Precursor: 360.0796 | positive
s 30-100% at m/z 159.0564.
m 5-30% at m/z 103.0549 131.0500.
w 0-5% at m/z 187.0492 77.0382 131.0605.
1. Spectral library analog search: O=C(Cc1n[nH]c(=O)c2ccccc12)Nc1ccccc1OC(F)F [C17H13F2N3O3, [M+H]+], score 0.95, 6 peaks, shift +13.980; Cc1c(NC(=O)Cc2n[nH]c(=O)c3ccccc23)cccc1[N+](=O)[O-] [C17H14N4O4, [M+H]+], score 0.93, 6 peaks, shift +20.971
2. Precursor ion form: [M+H]+
3. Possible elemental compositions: C17H11F2N3O4 (+1.6 ppm), C11H13F4N3O6 (-4.8 ppm), C17H11F6NO (-6.0 ppm), C10H17NO13 (+6.5 ppm); 122 CHNOPSFCl formulas within 10 ppm
4. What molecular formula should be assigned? C17H11F2N3O4
5. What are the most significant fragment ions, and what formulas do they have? 187.0492 C10H7N2O2+, 77.0382 C6H5+
6. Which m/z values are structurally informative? 77.0382 = phenyl
7. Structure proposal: c1(NC(=O)Cc2n[nH]c(=O)c3ccccc23)ccc2c(c1)OC(F)(F)O2
8. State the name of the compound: N-(2,2-difluoro-1,3-dioxaindan-5-yl)-2-(4-oxo-3,4-dihydrophthalazin-1-yl)acetamide
9. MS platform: Bruker timsTOF Pro 2
10. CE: 40 eV
11. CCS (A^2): 178.1
